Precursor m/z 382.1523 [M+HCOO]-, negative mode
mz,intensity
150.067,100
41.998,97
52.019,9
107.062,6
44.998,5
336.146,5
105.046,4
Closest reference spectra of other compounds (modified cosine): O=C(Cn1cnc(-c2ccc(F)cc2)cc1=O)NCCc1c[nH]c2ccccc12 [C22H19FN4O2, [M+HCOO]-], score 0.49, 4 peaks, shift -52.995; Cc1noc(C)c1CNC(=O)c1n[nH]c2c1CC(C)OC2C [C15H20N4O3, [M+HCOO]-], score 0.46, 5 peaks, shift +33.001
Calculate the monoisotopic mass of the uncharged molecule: 337.1539
What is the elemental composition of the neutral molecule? C18H19N5O2
Ion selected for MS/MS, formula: C19H20N5O4-
Anything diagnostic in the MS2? 41.998 = cyanate
Proposed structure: CC(Cc1nc(-c2ccccc2)no1)NC(=O)c1n[nH]c2c1CCC2
MS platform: Orbitrap ID-X, MSn scans merged into one pseudo-MS2
Collision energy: NCE 15/20/40/60 merged
